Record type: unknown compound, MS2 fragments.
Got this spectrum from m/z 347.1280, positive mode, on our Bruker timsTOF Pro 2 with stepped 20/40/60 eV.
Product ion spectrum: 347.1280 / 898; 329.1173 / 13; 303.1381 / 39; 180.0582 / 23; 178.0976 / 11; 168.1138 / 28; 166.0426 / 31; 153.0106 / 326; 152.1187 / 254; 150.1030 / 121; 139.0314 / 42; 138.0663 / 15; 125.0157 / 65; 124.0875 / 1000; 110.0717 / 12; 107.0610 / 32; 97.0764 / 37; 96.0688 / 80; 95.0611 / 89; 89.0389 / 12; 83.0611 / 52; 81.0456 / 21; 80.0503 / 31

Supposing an [M+H]+ ion, M works out to 347.1280 - 1.0073 = 346.1207 Da.
Formula: C17H19ClN4O2, +3.1 ppm, RDBE 10 (one of 88 candidates at 10 ppm).
Formulas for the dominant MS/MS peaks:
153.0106 C8H6ClO+, loss of C9H14N4O
152.1187 C8H14N3+, loss of C9H6ClNO2
150.1030 C8H12N3+, loss of C9H8ClNO2
124.0875 C6H10N3+, loss of C11H10ClNO2
95.0611 C5H7N2+, loss of C12H13ClN2O2
Candidate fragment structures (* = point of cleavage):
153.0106 *C(=O)c1ccc(C)cc1Cl
124.0875 *CN(*)c1cc(C)nn1C
95.0611 *c1cc(C)nn1C
Hit: 2-chloro-N-[1-(1,3-dimethyl-1H-pyrazol-5-yl)-2-oxopyrrolidin-3-yl]-4-methylbenzamide, C17H19ClN4O2, Cc1ccc(C(=O)NC2CCN(c3cc(C)nn3C)C2=O)c(Cl)c1
